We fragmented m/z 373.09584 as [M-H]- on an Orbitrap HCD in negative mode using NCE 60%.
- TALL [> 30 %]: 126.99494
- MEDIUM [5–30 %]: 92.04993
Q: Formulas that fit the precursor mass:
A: C19H19ClN2O4 (-0.6 ppm), C10H12F6N8O (-1.9 ppm), C12H24ClFN4O2S2 (+4.8 ppm); 69 CHNOPSFCl formulas within 5 ppm
Q: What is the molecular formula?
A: C19H19ClN2O4
Q: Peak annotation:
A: 126.99494 C6H4ClO-; 92.04993 C6H6N-
Q: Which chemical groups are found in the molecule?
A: carboxylic acid, urea, benzene ring, piperidine, aryl chloride
Q: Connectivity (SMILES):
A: O=C(O)c1cccc(NC(=O)N2CCC(Oc3ccccc3Cl)CC2)c1
